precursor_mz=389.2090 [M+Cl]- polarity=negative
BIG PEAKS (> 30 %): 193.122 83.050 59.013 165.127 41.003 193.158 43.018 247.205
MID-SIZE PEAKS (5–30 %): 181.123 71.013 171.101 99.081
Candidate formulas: C14H35N4O4P (0.0 ppm), C13H31FN6O4 (+1.5 ppm), C18H36F2O2S (-2.3 ppm), C20H34O5 (-2.9 ppm), C16H30F4N4 (-3.0 ppm); 12 CHNOPSFCl formulas within 5 ppm
What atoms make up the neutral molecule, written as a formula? C20H34O5
Annotate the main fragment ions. 247.205 C17H27O-; 193.158 C13H21O-; 193.122 C12H17O2-; 165.127 C11H17O-; 83.050 C5H7O-; 59.013 C2H3O2-; 43.018 C2H3O-; 41.003 C2HO-
Annotation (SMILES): OC(=O)CCCC=CCC1C(O)CC(O)C1C=CC(O)CCCCC
Compound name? (Z)-7-[(1R,3R,5S)-3,5-dihydroxy-2-[(E,3S)-3-hydroxyoct-1-enyl]cyclopentyl]hept-5-enoic acid
Reported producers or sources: Larix sibirica, Homo sapiens, Allium sativum, among others
Instrument: Orbitrap ID-X
Energy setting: NCE 60%
